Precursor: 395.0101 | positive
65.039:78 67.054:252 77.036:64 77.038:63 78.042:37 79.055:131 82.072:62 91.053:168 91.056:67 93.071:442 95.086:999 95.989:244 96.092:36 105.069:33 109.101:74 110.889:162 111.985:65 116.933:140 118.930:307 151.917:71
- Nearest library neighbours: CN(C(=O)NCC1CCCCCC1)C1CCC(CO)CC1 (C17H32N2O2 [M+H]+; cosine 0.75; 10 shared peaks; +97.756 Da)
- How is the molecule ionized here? [M+H]+
- So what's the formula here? C13H19BrN2O3S2
- Annotate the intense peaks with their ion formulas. 109.101 C8H13+, 95.989 C4H2NS+, 95.086 C7H11+, 93.071 C7H9+, 91.053 C7H7+, 79.055 C6H7+, 67.054 C5H7+, 65.039 C5H5+
- 2D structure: C1CCC2(CCOCC2)C1NS(=O)(=O)c1nc(C)c(Br)s1
- Instrument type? Bruker timsTOF Pro 2
- Collision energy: 60 eV
- Collision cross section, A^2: 172.6
